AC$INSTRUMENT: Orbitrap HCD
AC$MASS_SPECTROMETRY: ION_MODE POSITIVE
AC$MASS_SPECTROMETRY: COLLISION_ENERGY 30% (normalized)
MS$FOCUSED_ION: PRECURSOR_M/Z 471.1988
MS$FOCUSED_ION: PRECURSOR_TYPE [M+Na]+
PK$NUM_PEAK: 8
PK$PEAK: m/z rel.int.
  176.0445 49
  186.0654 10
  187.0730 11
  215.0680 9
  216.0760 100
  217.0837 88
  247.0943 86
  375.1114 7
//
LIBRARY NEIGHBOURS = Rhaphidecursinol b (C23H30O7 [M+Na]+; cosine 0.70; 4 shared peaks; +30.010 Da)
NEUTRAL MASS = 448.2097
CANDIDATE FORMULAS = C24H32O8 (-0.3 ppm), C16H27F3N10S (+0.6 ppm), C18H28N10O2S (-4.8 ppm); 82 CHNOPSFCl formulas within 5 ppm
FORMULA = C24H32O8
PRECURSOR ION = C24H32NaO8+
FRAGMENTS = 247.0943 C12H16NaO4+; 217.0837 C11H14NaO3+; 216.0760 C11H13NaO3+; 215.0680 C11H12NaO3+; 187.0730 C10H12NaO2+; 186.0654 C10H11NaO2+; 176.0445 C8H9NaO3+
CLASS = Organic oxygen compounds > Organooxygen compounds
NP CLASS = Shikimates and Phenylpropanoids; Lignans; Neolignans
NAME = Isoasatone A
SMILES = C=CCC12C=C(OC)C(=O)C(OC)(OC)C1C1C(C=CC)=CC2(OC)C(=O)C1(OC)OC
